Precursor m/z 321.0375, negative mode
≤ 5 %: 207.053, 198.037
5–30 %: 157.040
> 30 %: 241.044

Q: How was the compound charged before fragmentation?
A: [M-H]-
Q: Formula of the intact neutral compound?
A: C14H14N2O3S2
Q: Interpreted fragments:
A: 241.044 C13H9N2OS-, 198.037 C12H8NS-, 157.040 C9H5N2O-
Q: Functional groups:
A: amide, aniline nitrogen, sulfonamide, benzene ring, thiophene
Q: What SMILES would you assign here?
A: c1ccc2c(c1NC(=O)c1ccsc1)CCN2S(C)(=O)=O
Q: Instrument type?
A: Bruker timsTOF Pro 2
Q: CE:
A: 40 eV
Q: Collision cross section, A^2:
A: 191.1
